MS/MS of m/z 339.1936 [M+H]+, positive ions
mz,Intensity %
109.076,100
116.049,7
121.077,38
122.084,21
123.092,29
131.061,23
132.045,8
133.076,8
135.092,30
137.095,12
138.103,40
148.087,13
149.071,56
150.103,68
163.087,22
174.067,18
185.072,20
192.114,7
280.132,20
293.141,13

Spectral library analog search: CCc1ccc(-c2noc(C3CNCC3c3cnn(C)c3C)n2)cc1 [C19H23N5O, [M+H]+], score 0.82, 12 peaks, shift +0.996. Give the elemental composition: C18H22N6O. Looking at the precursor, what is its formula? C18H23N6O+. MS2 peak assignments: 150.103 C8H12N3+, 138.103 C7H12N3+, 135.092 C8H11N2+, 131.061 C8H7N2+, 123.092 C7H11N2+, 122.084 C7H10N2+, 121.077 C7H9N2+, 109.076 C6H9N2+. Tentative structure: Cc1c(C2CNCC2c2nc(-c3ccc(CN)cc3)no2)cnn1C. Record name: rac-1-(4-{5-[(3R,4S)-4-(1,5-dimethyl-1H-pyrazol-4-yl)pyrrolidin-3-yl]-1,2,4-oxadiazol-3-yl}phenyl)methanamine. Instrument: Bruker timsTOF Pro 2. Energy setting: 40 eV. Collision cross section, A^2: 193.7.
